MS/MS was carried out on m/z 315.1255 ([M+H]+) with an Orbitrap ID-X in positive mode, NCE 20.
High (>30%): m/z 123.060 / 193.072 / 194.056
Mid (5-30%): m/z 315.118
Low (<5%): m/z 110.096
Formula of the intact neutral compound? C16H15FN4O2. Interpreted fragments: 193.072 C8H9N4O2+, 123.060 C8H8F+. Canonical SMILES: COc1ccc2nc(C(=O)NC(C)c3ccc(F)cc3)cn2n1.
